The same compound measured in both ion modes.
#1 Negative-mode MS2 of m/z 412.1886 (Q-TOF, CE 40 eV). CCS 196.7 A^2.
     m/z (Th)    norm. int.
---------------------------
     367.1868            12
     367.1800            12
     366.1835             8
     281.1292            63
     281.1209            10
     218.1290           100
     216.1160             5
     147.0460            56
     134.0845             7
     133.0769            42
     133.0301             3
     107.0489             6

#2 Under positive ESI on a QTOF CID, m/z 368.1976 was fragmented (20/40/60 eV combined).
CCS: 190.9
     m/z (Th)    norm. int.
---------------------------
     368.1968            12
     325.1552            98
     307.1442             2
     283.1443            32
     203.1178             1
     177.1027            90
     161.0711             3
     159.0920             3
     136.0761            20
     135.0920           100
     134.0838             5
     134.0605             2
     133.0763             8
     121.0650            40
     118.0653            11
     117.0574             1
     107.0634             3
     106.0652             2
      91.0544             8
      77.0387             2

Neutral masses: 367.1904 from 412.1886 as [M+HCOO]-; 367.1903 from 368.1976 as [M+H]+.
1. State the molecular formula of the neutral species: C21H25N3O3
2. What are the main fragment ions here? from the [M+H]+ precursor, 325.1552 C19H21N2O3+, 283.1443 C17H19N2O2+, 177.1027 C10H13N2O+, 135.0920 C8H11N2+, 121.0650 C8H9O+
3. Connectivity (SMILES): COc1cccc(CC(=O)N2CCc3ccc(NC(=O)CC(C)N)cc32)c1
